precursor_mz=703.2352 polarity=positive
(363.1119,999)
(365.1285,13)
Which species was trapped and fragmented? [2M+Na]+. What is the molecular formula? C19H17FN2O3. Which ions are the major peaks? 363.1119 C19H17FN2NaO3+. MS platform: Bruker timsTOF Pro 2. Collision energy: 20 eV. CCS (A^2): 245.3.
